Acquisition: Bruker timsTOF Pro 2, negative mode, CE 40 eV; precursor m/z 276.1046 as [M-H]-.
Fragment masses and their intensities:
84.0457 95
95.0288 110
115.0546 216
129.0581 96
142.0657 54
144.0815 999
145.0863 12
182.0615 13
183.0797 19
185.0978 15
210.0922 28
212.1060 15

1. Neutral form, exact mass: 277.1114
2. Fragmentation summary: 144.0815 C10H10N-, 115.0546 C9H7-, 95.0288 C6H4F-
3. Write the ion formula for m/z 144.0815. C10H10N-
4. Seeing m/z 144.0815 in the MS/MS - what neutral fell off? C5H5FO3
5. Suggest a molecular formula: C15H16FNO3
6. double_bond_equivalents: 8
7. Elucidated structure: O=C(O)C1(C(=O)NCC2(c3ccccc3F)CC2)CC1
